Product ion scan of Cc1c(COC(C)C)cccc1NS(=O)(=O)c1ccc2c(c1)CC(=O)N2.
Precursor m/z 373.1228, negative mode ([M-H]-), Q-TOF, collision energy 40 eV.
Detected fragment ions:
131.038 <7>
132.046 <59>
148.040 <2>
196.008 <100>
249.104 <5>
373.125 <27>
